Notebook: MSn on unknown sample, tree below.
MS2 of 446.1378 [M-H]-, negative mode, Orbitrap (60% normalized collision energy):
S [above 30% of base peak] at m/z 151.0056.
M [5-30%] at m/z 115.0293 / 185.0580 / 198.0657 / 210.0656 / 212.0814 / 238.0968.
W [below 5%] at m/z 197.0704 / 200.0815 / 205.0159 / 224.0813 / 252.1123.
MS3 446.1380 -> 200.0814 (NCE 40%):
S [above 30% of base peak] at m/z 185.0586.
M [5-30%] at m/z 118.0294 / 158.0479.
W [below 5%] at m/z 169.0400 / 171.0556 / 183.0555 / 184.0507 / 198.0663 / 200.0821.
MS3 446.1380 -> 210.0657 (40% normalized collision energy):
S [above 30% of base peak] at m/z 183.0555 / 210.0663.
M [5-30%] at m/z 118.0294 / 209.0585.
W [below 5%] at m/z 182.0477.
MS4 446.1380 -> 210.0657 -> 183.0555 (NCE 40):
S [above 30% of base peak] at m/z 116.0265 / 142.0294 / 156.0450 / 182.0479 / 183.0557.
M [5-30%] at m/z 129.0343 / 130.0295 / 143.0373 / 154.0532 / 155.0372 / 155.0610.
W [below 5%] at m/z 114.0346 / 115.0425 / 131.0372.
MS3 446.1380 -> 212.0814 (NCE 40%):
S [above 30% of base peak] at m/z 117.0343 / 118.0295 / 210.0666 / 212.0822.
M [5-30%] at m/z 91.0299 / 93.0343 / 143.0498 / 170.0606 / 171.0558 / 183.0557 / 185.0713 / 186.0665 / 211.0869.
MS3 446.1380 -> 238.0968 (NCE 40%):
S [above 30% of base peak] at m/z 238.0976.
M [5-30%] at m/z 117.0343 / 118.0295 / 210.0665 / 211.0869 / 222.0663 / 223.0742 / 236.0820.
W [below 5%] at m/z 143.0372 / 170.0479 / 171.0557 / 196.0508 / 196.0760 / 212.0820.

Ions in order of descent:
C24H21ClN5O2- -(C13H11ClN2O)-> C11H10N3O-
C24H21ClN5O2- -(C12H13ClN2O)-> C12H8N3O- -(CHN)-> C11H7N2O-
C24H21ClN5O2- -(C12H11ClN2O)-> C12H10N3O-
C24H21ClN5O2- -(C10H9ClN2O)-> C14H12N3O-
formula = C24H22ClN5O2
smiles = COc1ccc(-c2cc(N3CCC(C(=O)Nc4cc(Cl)ccc4C#N)CC3)ncn2)cc1
